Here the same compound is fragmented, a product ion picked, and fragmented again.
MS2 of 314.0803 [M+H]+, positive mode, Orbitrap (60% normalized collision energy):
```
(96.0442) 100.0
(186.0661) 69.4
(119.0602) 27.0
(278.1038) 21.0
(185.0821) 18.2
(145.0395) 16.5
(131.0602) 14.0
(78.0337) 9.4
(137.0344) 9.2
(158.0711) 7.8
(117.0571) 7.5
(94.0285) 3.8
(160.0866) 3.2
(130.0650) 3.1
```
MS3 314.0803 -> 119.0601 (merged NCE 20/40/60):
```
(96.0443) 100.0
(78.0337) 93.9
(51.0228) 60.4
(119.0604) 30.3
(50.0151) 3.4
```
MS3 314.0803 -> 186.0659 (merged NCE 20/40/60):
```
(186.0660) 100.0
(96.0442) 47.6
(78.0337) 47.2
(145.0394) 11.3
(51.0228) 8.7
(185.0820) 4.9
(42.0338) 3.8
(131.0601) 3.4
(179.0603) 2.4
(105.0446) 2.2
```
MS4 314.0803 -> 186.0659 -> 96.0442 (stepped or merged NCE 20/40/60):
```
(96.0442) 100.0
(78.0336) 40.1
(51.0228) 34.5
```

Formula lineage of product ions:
C15H13ClN5O+ -(C5H5ClN2)-> C10H8N3O+
Identify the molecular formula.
C15H12ClN5O
Proposed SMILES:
c1ccc(-n2ncc(C(=O)Nc3cccnc3Cl)c2C)nc1
Title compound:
N-(2-chloro-3-pyridinyl)-5-methyl-1-(2-pyridinyl)-1H-pyrazole-4-carboxamide
